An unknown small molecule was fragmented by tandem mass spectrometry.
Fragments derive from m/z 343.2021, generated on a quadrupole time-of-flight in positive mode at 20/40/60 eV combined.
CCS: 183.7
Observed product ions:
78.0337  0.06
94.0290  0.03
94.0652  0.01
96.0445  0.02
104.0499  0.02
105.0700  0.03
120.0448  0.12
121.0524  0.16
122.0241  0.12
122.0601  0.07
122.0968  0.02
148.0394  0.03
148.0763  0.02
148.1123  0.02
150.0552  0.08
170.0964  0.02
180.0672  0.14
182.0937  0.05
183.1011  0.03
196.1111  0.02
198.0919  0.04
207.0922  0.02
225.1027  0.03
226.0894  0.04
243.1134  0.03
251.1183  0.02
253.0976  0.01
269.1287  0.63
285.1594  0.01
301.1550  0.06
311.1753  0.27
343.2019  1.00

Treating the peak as [M+H]+ leaves a neutral of 343.2021 - 1.0073 = 342.1948 Da.
My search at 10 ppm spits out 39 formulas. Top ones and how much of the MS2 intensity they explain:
C20H26N2O3 +1.4 ppm, 89%
C15H27ClN6O +3.9 ppm, 86%
C14H27N6O2P +4.4 ppm, 85%
C13H23FN8O2 +5.9 ppm, 83%
Note: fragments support C20H26N2O3 best. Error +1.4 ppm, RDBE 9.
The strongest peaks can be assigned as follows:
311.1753 C19H23N2O2+, loss of methanol (CH4O)
269.1287 C16H17N2O2+, loss of C4H10O
180.0672 C9H10NO3+, loss of C11H17N
121.0524 C7H7NO+, loss of C13H20NO2
120.0448 C7H6NO+, loss of C13H21NO2
Structural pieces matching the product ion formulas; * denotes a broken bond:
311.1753 *CCn1cc(C(=O)N(c2cc(C)ccc2C)C(C)C)ccc1=O
180.0672 *C(=O)c1ccc(=O)n(CCOC)c1
121.0524 *CCn1cc(*)ccc1=O
120.0448 *CCn1cc(*)ccc1=O
Assigned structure COCCn1cc(C(=O)N(c2cc(C)ccc2C)C(C)C)ccc1=O; molecular formula C20H26N2O3.
